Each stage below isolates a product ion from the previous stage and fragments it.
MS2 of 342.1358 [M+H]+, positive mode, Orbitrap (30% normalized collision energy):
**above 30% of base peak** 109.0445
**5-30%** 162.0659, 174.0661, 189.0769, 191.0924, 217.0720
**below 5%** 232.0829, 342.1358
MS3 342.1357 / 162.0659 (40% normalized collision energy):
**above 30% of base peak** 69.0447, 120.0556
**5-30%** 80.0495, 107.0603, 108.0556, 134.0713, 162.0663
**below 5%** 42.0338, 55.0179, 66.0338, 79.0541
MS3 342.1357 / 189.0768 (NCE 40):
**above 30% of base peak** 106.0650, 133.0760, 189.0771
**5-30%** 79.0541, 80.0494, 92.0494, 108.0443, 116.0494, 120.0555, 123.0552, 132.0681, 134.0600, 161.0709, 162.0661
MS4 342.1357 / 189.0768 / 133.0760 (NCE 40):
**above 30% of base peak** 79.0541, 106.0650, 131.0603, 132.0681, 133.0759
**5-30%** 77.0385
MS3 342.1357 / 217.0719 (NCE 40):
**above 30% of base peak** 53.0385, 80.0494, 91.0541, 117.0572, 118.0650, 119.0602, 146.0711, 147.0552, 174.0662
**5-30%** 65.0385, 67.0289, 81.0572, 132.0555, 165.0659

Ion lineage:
C17H17FN5O2+, minus C9H9FN2O gives C8H8N3O+
C17H17FN5O2+, minus C8H8FNO gives C9H9N4O+, minus CN2O gives C8H9N2+
C17H17FN5O2+, minus C7H8FN gives C10H9N4O2+
{"formula": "C17H16FN5O2", "smiles": "O=C(NCc1ccc(F)cc1)N1CCc2nc3cc[nH]n3c(=O)c2C1"}
